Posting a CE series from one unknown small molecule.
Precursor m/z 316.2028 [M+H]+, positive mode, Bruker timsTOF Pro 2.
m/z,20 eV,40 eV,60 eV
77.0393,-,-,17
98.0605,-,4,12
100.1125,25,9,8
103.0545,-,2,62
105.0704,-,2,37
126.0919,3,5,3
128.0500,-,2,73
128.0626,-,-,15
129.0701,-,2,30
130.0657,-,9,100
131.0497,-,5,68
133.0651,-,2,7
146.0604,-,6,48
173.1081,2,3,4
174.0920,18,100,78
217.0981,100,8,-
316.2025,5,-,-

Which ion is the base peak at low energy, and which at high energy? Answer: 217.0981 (C12H13N2O2+) and 130.0657 (C9H8N+), respectively.
Question: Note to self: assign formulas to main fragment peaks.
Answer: 217.0981 C12H13N2O2+; 174.0920 C11H12NO+; 146.0604 C9H8NO+; 131.0497 C9H7O+; 130.0657 C9H8N+; 129.0701 C10H9+; 128.0626 C10H8+; 128.0500 C9H6N+
Question: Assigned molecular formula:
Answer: C18H25N3O2
Question: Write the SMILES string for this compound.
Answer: C=C(C)CN(CC)C(=O)NCCN1CCc2ccccc2C1=O
Question: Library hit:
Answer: 3-ethyl-3-(2-methylprop-2-en-1-yl)-1-[2-(1-oxo-1,2,3,4-tetrahydroisoquinolin-2-yl)ethyl]urea
